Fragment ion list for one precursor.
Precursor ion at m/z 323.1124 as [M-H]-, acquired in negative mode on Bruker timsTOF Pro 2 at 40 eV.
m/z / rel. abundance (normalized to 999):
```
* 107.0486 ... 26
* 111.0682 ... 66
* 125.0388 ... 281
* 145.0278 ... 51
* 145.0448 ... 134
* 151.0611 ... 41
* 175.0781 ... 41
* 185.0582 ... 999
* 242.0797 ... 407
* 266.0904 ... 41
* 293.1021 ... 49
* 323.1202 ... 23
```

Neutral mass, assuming [M-H]-: 323.1124 + 1.0073 = 324.1197 Da.
Within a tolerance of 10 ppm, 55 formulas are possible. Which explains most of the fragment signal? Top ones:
C15H15F3N4O -0.4 ppm, 100%
C13H12N10O +0.4 ppm, 98%
C10H13FN10O2 -3.2 ppm, 100%
C11H22FN4O2PS +3.6 ppm, 100%
Fragments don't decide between C15H15F3N4O and C10H13FN10O2 here. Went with C15H15F3N4O (-0.4 ppm, RDBE 9).
Explaining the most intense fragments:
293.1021 C14H12F3N4-, loss of formaldehyde (CH2O)
242.0797 C12H11F3NO-, loss of C3H3N3
185.0582 C10H8F3-, loss of C5H6N4O
151.0611 C6H7N4O-, loss of C9H7F3
145.0448 C10H6F-, loss of C5H8F2N4O
145.0278 C7H4F3-, loss of C8H10N4O
125.0388 C10H5-, loss of C5H9F3N4O
111.0682 C4H7N4-, loss of C11H7F3O
Answer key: N-methyl-N-[(4H-1,2,4-triazol-3-yl)methyl]-2-[3-(trifluoromethyl)phenyl]cyclopropane-1-carboxamide (C15H15F3N4O); SMILES CN(Cc1nnc[nH]1)C(=O)C1CC1c1cccc(C(F)(F)F)c1
